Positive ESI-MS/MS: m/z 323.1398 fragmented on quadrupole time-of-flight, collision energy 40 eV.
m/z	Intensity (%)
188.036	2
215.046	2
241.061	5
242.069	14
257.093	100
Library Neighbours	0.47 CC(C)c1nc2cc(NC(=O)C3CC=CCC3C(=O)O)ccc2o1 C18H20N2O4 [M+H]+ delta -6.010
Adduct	[M+H-H2O]+
Candidate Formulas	C19H26ClFS (+0.9 ppm), C16H21FN2O5 (-1.1 ppm), C19H20N2O4 (+2.3 ppm), C18H23F2O2P (+8.0 ppm); 62 CHNOPSFCl formulas within 10 ppm
Formula	C19H20N2O4
Groups	carboxylic acid, amide, benzene ring
Smiles	CC(C)c1nc2cc(NC(=O)C3C4C=CC(C4)C3C(=O)O)ccc2o1
